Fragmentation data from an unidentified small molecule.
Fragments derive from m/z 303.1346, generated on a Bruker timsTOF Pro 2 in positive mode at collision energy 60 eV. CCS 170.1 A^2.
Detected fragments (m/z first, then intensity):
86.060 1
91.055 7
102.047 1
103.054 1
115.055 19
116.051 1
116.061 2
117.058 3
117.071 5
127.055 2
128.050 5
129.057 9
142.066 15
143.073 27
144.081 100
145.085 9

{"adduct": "[M+H]+", "formula": "C16H18N2O4", "smiles": "Cc1cccc2c(CC(=O)N3CCOC(C(=O)O)C3)c[nH]c12"}
